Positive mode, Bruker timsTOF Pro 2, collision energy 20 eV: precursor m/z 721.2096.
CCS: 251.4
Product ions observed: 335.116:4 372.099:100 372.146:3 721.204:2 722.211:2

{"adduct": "[2M+Na]+", "formula": "C16H19N3O4S", "precursor_ion": "C32H38N6NaO8S2+", "fragments": "372.099 C16H19N3NaO4S+"}
